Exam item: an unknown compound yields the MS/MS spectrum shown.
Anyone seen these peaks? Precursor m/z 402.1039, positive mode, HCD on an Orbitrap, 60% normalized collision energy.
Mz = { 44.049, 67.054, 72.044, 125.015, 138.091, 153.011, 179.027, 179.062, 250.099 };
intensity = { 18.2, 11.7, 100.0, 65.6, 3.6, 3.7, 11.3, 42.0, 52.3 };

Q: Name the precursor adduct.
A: [M+H]+
Q: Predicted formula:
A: C20H20ClN3O2S
Q: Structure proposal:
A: O=C(NCCn1cnc2ccsc2c1=O)C1(c2ccc(Cl)cc2)CCCC1
